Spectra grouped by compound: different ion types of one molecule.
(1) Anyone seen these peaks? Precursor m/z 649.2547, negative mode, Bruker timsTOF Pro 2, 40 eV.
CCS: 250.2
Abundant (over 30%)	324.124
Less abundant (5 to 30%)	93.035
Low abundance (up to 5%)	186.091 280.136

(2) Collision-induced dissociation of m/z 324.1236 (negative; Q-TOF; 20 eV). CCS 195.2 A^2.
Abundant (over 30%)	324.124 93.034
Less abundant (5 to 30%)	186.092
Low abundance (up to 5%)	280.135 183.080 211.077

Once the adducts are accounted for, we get 325.1310 from 649.2547 as [2M-H]-, 325.1309 from 324.1236 as [M-H]-.
{"formula": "C19H19NO4", "fragments": "from the [2M-H]- precursor, 324.124 C19H18NO4-; 186.091 C12H12NO-; 93.035 C6H5O-", "smiles": "O=C(O)C1CCCN1C(=O)c1ccc(COc2ccccc2)cc1"}
